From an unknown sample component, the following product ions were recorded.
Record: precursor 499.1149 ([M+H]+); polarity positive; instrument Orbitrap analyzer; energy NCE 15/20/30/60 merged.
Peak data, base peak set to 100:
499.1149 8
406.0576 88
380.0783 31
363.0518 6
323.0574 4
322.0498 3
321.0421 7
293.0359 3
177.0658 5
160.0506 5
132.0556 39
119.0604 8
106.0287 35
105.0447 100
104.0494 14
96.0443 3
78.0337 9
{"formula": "C23H17F3N6O2S", "smiles": "c1(C(F)(F)F)cccc(-n2c(SCC(=O)NC(=O)Nc3ccccc3)nnc2-c2ccncc2)c1"}
